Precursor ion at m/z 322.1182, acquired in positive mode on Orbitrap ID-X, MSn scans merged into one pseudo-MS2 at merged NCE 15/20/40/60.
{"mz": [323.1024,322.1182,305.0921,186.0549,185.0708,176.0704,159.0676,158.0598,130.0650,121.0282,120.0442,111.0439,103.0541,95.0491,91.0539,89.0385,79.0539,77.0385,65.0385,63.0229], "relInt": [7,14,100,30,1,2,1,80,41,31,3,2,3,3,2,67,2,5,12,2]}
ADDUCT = [M+H]+
CANDIDATE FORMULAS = C14H19F3NO2P (+1.2 ppm), C18H15N3O3 (-1.3 ppm), C13H18F3N3OS (-4.2 ppm); 25 CHNOPSFCl formulas within 5 ppm
FORMULA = C18H15N3O3
FRAGMENTS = 305.0921 C18H13N2O3+; 186.0549 C11H8NO2+; 158.0598 C10H8NO+; 130.0650 C9H8N+; 89.0385 C7H5+; 77.0385 C6H5+
NEUTRAL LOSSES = H3N (ammonia) to 305.0921
DIAGNOSTIC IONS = 77.0385 = phenyl
SMILES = Cn1c(=O)cc(C(=O)Nc2ccc(C(N)=O)cc2)c2ccccc21
